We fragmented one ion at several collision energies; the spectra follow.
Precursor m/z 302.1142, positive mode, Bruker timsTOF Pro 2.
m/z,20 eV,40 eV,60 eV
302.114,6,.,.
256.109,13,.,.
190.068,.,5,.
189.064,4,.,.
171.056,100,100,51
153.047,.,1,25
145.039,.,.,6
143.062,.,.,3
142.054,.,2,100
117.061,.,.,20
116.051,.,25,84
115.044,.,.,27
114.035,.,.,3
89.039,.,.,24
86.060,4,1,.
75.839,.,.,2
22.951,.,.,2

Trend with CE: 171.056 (C10H7N2O+) dominant early, 142.054 (C9H6N2+) dominant late.
Q: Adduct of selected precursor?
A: [M+H]+
Q: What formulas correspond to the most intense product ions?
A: 256.109 C14H14N3O2+; 171.056 C10H7N2O+; 153.047 C10H5N2+; 142.054 C9H6N2+
Q: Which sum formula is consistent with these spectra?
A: C15H15N3O4
Q: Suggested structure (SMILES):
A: O=C(O)C1COCCN1C(=O)c1ccn(-c2ccccc2)n1
